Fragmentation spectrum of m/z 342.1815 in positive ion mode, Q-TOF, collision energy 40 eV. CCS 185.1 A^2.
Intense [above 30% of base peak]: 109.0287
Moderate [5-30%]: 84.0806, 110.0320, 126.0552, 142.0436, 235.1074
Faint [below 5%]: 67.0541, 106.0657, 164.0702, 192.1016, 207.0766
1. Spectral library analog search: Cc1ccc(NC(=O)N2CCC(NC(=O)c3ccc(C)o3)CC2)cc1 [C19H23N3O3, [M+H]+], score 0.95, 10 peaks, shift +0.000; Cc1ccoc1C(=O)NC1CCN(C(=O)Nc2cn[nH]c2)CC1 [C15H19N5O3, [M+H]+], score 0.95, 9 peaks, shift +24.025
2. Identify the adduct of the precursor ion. [M+H]+
3. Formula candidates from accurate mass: C10H25FN7O3P (+0.5 ppm), C19H23N3O3 (+0.8 ppm), C12H23N9OS (-1.2 ppm), C18H28ClNO3 (-4.5 ppm); 42 CHNOPSFCl formulas within 10 ppm
4. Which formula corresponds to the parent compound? C19H23N3O3
5. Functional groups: amide; urea; benzene ring; piperidine; furan
6. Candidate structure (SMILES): Cc1ccc(NC(=O)N2CCC(NC(=O)c3occc3C)CC2)cc1
